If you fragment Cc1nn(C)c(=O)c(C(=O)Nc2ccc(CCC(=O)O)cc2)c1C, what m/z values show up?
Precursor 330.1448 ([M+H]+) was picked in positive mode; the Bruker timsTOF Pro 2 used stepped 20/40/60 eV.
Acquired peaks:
Big peaks (30-100%) at m/z 165.0664	312.1350.
Mid-size peaks (5-30%) at m/z 80.0502	108.0450	136.0397	137.0714	183.0771	252.1138	330.1455.
Small peaks (0-5%) at m/z 77.0392	106.0657	197.0715	223.0943.
CCS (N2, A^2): 179.3
